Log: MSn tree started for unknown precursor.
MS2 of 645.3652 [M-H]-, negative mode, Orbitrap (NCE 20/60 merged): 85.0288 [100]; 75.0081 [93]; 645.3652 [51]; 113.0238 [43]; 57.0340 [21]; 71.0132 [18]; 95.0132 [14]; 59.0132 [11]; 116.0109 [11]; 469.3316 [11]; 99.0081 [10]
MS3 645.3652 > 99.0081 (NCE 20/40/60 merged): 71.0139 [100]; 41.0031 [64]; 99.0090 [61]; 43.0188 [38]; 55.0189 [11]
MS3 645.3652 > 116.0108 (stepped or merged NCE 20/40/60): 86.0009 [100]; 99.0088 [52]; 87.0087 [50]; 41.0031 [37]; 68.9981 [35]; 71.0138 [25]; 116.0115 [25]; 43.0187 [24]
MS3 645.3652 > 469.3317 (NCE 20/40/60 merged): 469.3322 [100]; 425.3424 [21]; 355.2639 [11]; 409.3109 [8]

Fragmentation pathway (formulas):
C36H53O10- -(C32H50O7)-> C4H3O3-
C36H53O10- -(C32H49O6)-> C4H4O4-
C36H53O10- -(C6H8O6)-> C30H45O4-
Provide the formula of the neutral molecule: C36H54O10. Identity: Monoglucuronylglycyrrhetinic acid. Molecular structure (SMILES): CC1(C(=O)O)CCC2(C)CCC3(C)C(=CC(=O)C4C5(C)CCC(OC6OC(C(=O)O)C(O)C(O)C6O)C(C)(C)C5CCC43C)C2C1.
